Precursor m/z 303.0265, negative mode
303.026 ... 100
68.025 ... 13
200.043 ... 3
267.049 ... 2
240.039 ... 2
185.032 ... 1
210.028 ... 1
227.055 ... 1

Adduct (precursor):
[M-H]-
Top-ranked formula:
C11H8ClF3N4O
Enter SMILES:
O=C(CCl)Nc1cc(C(F)(F)F)ccc1-n1cncn1
Which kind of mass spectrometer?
Orbitrap ID-X
Which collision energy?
merged NCE 20/30/60
